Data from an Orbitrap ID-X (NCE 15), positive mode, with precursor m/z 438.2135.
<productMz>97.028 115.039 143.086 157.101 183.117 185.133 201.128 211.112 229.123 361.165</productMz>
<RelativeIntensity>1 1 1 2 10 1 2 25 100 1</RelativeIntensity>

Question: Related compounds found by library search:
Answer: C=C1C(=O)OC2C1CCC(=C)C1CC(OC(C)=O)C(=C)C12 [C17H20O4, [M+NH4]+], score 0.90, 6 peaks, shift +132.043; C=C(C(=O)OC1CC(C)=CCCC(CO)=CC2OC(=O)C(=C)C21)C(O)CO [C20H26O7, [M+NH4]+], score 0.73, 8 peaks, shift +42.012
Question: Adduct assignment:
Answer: [M+NH4]+
Question: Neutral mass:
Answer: 420.1784
Question: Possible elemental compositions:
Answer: C15H26ClFN8O3 (-0.9 ppm), C18H25ClN8O2 (+1.8 ppm), C13H30F2N6O3S2 (+1.9 ppm), C20H25FN4O5 (-2.9 ppm), C22H28O8 (+3.0 ppm); 74 CHNOPSFCl formulas within 5 ppm
Question: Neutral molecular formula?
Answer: C22H28O8
Question: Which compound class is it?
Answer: Prenol lipids
Question: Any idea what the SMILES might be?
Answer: C12C(=C)C(=O)OC1C=C(C)C(OC(C)=O)CC=C(C)CC2OC(=O)C(=CCO)CO
Question: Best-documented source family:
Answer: Asteraceae
